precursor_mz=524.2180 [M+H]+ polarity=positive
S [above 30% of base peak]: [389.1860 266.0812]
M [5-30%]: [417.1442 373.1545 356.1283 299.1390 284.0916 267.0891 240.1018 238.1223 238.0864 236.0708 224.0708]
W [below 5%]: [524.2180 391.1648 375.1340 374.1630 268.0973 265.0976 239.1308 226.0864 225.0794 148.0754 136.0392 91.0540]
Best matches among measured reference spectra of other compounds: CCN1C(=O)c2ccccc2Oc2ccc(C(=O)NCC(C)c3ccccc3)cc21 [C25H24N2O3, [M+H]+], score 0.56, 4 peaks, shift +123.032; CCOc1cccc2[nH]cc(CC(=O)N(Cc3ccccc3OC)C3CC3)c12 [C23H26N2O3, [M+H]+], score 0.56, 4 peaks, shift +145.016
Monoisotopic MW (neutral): 523.2107
Neutral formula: C31H29N3O5
Compound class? Benzodiazines
Groups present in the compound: amide; lactam; phenol; methoxy; aniline nitrogen; benzene ring
Best-matching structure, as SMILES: c1(CN2C(=O)c3c(O)cccc3NC2c2ccc(OC)c(COc3ccc(NC(C)=O)cc3)c2)ccccc1
Instrument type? Orbitrap ID-X
Energy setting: 30% (normalized)
